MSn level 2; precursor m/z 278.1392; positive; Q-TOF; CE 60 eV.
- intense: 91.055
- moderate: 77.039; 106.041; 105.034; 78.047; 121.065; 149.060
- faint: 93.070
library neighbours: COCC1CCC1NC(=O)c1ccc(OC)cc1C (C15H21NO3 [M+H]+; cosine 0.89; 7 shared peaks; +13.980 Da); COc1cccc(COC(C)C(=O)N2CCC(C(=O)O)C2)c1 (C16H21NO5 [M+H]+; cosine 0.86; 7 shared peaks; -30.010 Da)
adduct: [M+H]+
neutral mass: 277.1314
formula: C15H19NO4
precursor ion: C15H20NO4+
fragments: 149.060 C9H9O2+, 121.065 C8H9O+, 106.041 C7H6O+, 105.034 C7H5O+, 91.055 C7H7+, 78.047 C6H6+, 77.039 C6H5+
smiles: COc1cc(C(=O)N2CCC(C)(C(=O)O)C2)ccc1C
